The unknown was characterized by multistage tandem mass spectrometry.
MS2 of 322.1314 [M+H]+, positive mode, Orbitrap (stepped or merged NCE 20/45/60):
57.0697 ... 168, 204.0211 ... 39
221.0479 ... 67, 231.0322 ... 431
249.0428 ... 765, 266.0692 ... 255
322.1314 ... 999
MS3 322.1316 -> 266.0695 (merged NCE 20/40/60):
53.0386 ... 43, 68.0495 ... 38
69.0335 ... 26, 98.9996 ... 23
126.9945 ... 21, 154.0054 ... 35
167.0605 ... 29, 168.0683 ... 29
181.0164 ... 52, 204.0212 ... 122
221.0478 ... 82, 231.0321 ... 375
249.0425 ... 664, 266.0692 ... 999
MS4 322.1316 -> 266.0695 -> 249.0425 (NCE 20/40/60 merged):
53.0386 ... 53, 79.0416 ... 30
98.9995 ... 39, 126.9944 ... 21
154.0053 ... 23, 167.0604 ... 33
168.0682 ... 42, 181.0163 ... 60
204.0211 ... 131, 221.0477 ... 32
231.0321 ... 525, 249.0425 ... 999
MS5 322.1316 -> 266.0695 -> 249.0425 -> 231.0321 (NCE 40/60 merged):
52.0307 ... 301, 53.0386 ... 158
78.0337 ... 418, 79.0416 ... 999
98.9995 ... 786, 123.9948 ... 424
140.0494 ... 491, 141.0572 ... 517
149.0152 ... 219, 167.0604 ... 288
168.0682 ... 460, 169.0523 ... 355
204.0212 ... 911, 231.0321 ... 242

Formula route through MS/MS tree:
C16H21ClN3O2+ -(C4H8)-> C12H13ClN3O2+ -(H3N)-> C12H10ClN2O2+ -(H2O)-> C12H8ClN2O+
Formula: C16H20ClN3O2
Name: N-tert-butyl-1-(6-chloro-1,3-benzoxazol-2-yl)pyrrolidine-3-carboxamide
Smiles: CC(C)(C)NC(=O)C1CCN(c2nc3ccc(Cl)cc3o2)C1
